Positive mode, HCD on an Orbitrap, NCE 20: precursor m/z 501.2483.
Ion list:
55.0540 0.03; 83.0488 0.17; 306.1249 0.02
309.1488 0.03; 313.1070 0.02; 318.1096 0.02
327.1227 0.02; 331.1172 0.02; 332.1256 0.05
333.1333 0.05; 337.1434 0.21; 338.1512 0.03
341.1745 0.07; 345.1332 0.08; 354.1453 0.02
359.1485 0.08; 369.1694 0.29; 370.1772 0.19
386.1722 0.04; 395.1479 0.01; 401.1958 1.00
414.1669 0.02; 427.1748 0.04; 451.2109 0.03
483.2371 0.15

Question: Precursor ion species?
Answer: [M+H]+
Question: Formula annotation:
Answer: C28H36O8
Question: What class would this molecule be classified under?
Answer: Tannins
Question: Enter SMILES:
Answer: CC=C(C)C(=O)Oc1c(OC)c(OC)cc2c1-c1c(cc(OC)c(OC)c1OC)CC(C)(O)C(C)C2
